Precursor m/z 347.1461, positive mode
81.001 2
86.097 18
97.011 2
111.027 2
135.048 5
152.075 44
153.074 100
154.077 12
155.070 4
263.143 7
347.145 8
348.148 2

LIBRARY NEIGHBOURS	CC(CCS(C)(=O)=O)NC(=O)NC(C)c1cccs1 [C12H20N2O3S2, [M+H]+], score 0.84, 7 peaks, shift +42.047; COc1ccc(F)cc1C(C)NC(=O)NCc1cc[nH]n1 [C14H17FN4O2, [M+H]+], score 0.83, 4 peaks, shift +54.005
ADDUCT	[M+H]+
NEUTRAL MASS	346.1385
FORMULA	C15H26N2O3S2
NAME	1-[2,2-dimethyl-1-(thiophen-2-yl)propyl]-3-(4-methanesulfonylbutan-2-yl)urea
SMILES	CC(CCS(C)(=O)=O)NC(=O)NC(c1cccs1)C(C)(C)C
INSTRUMENT	Bruker timsTOF Pro 2
COLLISION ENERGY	20 eV
CCS	178.1
